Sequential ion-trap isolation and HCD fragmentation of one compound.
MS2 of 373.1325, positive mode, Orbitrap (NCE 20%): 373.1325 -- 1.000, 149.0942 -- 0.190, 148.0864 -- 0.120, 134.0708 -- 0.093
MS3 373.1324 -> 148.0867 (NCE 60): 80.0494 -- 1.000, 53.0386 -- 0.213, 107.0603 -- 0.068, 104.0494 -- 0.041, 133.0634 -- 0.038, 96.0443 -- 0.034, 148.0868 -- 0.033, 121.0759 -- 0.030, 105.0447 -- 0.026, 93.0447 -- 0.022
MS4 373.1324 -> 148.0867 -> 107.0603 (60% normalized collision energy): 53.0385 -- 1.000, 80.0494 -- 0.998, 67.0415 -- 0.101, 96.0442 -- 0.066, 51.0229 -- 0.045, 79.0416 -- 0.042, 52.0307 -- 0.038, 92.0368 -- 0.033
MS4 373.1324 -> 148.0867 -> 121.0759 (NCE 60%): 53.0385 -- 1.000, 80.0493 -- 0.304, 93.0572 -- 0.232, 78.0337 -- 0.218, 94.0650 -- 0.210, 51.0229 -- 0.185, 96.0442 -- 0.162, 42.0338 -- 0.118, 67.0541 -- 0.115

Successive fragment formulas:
C18H21N4O3S+ -(C10H11NO3S)-> C8H10N3+ -(C2H3N)-> C6H7N2+
C18H21N4O3S+ -(C10H11NO3S)-> C8H10N3+ -(CHN)-> C7H9N2+
adduct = [M+H]+
formula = C18H20N4O3S
smiles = c1(NS(=O)(=O)c2ccc3c(c2)CCCC(=O)N3)cnc(C)nc1C1CC1
